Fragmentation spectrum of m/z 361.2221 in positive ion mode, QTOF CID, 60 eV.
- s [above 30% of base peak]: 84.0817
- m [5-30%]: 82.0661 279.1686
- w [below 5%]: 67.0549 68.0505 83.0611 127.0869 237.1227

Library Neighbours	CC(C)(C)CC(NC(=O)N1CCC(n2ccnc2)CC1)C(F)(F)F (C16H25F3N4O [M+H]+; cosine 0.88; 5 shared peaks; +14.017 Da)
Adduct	[M+H]+
Candidate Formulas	C19H36O2S2 (-2.4 ppm), C17H30F2N4S (-3.1 ppm), C17H27F3N4O (+3.1 ppm), C11H30ClFN8O2 (-4.5 ppm), C16H29FN4O4 (-6.8 ppm); 30 CHNOPSFCl formulas within 10 ppm
Formula	C17H27F3N4O
Precursor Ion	C17H28F3N4O+
Groups	urea, pyrrolidine, imidazole, trifluoromethyl
Smiles	Cc1nccn1CC1CCCN1C(=O)NC(CC(C)(C)C)C(F)(F)F
